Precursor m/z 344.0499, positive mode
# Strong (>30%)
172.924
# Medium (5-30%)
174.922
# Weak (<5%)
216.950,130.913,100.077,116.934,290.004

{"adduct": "[M+H]+", "formula": "C14H18BrNO4", "smiles": "O=C(c1ccoc1Br)N1CCOC(COCC2CC2)C1", "instrument": "Bruker timsTOF Pro 2", "collision_energy": "40 eV", "ccs": "164.7"}
